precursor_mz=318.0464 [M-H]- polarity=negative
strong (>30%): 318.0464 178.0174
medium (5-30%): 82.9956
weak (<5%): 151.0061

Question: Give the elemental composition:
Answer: C15H14ClN3OS
Question: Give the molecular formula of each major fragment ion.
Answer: 178.0174 C8H5ClN3-; 82.9956 C4H3S-
Question: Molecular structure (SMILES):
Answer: OC(CCNc1ncnc2ccc(Cl)cc12)c1ccsc1
Question: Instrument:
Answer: Orbitrap ID-X
Question: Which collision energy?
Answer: stepped or merged NCE 20/45/60
